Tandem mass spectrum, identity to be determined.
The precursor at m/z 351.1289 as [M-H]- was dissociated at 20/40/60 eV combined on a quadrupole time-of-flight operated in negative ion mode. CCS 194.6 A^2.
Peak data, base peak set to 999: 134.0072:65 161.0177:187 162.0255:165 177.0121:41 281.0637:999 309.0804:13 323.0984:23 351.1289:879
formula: C19H20N4OS
smiles: Cc1cnccc1C(=O)Nc1nc2ccc(CN(C)C3CC3)cc2s1
name: N-(6-{[cyclopropyl(methyl)amino]methyl}-1,3-benzothiazol-2-yl)-3-methylpyridine-4-carboxamide
